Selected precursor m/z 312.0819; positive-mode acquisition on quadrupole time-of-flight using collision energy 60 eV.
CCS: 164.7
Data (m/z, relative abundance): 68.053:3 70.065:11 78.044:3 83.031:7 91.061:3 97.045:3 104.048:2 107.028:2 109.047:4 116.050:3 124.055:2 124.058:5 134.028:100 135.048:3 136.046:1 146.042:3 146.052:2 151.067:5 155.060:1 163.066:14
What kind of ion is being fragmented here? [M+H]+. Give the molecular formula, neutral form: C13H14FN3O3S. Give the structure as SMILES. Cc1ccc(-c2noc(CN3CCCS3(=O)=O)n2)c(F)c1.
